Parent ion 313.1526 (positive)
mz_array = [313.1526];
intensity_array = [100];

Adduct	[M+Na]+
Candidate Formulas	C16H22N2O3 (+1.2 ppm), C14H24F2N2S (+1.9 ppm), C13H23FN2O4 (-2.8 ppm), C11H23ClN6O (+4.1 ppm); 7 CHNOPSFCl formulas within 5 ppm
Formula	C16H22N2O3
Instrument	Orbitrap ID-X
Collision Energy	NCE 20%
